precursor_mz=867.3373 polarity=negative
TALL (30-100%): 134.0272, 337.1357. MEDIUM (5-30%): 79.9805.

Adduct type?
[M-H]-
Neutral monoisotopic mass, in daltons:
868.3453
What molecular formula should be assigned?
C40H52F4N6O9S
Best-matching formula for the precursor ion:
C40H51F4N6O9S-
Top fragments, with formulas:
79.9805 H2NO2S-
Write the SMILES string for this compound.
CCC1C2CN(C(=O)C(C(C)(C)C)NC(=O)OC3CC3CCCCC(F)(F)c3nc4ccc(OC)cc4nc3O2)C1C(=O)NC1(C(=O)NS(=O)(=O)C2(C)CC2)CC1C(F)F
Compound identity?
Voxilaprevir
MS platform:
Orbitrap ID-X
CE:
30% (normalized)
